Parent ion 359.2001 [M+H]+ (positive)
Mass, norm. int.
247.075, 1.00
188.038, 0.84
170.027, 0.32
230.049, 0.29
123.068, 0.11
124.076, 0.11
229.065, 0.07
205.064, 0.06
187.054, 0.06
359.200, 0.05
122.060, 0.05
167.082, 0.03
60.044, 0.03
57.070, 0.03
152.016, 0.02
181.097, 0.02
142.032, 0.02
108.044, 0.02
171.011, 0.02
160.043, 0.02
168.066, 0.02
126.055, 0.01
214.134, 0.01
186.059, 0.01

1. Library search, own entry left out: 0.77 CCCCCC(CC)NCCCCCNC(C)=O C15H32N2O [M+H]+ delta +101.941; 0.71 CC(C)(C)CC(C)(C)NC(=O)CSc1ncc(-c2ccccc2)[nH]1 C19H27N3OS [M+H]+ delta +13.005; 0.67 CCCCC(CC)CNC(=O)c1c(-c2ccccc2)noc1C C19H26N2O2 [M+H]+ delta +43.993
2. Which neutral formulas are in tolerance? C15H24F2N6O2 (-0.2 ppm), C17H30N2O4S (+0.5 ppm), C19H32Cl2N2 (-4.0 ppm); 27 CHNOPSFCl formulas within 5 ppm
3. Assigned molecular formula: C17H30N2O4S
4. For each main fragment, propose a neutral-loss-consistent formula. 247.075 C9H15N2O4S+; 188.038 C7H10NO3S+; 170.027 C7H8NO2S+
5. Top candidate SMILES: CC(=O)N1CC2(C1)C(C(=O)NC(C)(C)CC(C)(C)C)CCS2(=O)=O
6. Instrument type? Orbitrap ID-X
7. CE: NCE 20
